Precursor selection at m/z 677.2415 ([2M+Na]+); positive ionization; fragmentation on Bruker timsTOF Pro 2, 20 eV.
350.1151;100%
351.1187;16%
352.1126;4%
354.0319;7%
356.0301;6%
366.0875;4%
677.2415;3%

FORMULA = C14H21N3O4S
